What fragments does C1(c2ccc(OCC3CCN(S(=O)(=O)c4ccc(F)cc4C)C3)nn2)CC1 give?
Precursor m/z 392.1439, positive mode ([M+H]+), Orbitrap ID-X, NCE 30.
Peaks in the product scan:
strong (>30%): 202.033 173.007 256.080
medium (5-30%): 137.071 137.051 392.142 82.065
weak (<5%): 296.095
